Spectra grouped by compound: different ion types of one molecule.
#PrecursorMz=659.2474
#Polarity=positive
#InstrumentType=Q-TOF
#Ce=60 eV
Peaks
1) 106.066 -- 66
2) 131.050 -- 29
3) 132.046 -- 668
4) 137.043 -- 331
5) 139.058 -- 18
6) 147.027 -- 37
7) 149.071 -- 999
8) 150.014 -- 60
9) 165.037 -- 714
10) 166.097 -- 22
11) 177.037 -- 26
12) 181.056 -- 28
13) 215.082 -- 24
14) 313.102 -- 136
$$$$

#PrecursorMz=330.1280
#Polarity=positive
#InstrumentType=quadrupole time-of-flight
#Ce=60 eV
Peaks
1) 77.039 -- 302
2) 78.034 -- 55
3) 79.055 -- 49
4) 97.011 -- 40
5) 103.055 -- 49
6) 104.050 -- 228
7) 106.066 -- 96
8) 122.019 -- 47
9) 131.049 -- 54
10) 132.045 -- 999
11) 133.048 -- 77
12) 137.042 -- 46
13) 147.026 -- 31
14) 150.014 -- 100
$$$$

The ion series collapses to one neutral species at 329.1201 from 659.2474 as [2M+H]+, 329.1207 from 330.1280 as [M+H]+.
What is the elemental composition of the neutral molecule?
C17H19N3O2S
Can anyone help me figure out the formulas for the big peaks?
from the [2M+H]+ precursor, 165.037 C9H9OS+; 149.071 C8H9N2O+; 137.043 C8H9S+; 132.046 C8H6NO+; 106.066 C7H8N+
SMILES:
Cc1ccc(C2CC2C(=O)NCc2cccc(NC(N)=O)c2)s1
